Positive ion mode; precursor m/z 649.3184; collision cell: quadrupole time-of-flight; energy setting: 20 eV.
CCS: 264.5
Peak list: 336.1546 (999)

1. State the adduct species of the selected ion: [2M+Na]+
2. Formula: C15H19N7O
3. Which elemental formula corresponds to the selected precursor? C30H38N14NaO2+
4. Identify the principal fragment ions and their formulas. 336.1546 C15H19N7NaO+
